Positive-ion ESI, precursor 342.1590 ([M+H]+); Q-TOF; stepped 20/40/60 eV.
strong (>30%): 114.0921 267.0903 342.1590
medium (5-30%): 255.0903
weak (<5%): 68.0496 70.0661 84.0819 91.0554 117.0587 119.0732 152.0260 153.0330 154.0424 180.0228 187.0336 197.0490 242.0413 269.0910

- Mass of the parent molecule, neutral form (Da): 341.1506
- Give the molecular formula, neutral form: C16H24ClN3O3
- Unsaturation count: 6
- What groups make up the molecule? amide; alcohol; tertiary amine; aniline nitrogen; benzene ring; morpholine; aryl chloride
- Best-matching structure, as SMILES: N(CCN1CCOCC1)c1ccc(C(=O)NC(C)CO)cc1Cl
